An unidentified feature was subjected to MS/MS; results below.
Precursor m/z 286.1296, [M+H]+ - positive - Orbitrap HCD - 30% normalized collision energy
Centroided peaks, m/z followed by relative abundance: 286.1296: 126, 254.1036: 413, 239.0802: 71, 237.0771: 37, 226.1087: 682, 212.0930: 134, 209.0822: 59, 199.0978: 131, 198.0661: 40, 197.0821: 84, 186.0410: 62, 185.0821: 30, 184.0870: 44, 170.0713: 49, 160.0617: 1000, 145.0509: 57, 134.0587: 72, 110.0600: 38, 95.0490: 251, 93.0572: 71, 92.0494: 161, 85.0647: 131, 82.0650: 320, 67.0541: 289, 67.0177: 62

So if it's [M+H]+, the molecule itself is 286.1296 - 1.0073 = 285.1223 Da.
Mass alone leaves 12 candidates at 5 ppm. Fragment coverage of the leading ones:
C10H20FNO7 -0.2 ppm, 42%
C14H23NOS2 +0.8 ppm, 44%
C14H15N5O2 -0.9 ppm, 99%
C9H15F4N5O +3.7 ppm, 58%
The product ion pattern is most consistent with C14H15N5O2 (mass error -0.9 ppm, RDBE 10).
The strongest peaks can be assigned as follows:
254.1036 C13H12N5O+, loss of methanol (CH4O)
226.1087 C12H12N5+, loss of C2H4O2
212.0930 C11H10N5+, loss of C3H6O2 (methyl acetate or propionic acid)
160.0617 C7H6N5+, loss of C7H10O2
85.0647 C5H9O+, loss of C9H7N5O
67.0541 C5H7+, loss of C9H9N5O2
67.0177 C4H3O+, loss of C10H13N5O
Fragments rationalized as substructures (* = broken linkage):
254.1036 *CC1(Cc2nc(-c3cccn4ncnc34)no2)CC1
85.0647 *C1(COC)CC1
67.0541 *CC1(C*)CC1
67.0177 *OCC1(*)CC1
So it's C(OC)C1(Cc2nc(-c3cccn4ncnc34)no2)CC1, which fits C14H15N5O2.
